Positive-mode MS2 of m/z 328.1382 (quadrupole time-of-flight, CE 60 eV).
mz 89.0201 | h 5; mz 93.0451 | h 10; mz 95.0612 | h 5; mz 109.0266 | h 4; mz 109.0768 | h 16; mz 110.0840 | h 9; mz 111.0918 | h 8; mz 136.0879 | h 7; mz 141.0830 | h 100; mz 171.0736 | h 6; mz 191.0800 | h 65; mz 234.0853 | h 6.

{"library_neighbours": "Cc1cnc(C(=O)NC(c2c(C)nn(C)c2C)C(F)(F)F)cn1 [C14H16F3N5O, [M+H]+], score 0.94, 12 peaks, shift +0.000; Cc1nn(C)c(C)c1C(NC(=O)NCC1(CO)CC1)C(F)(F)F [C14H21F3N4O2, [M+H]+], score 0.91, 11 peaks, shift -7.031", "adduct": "[M+H]+", "formula": "C14H16F3N5O", "rdbe": "8", "smiles": "Cc1nccnc1C(=O)NC(c1c(C)nn(C)c1C)C(F)(F)F"}
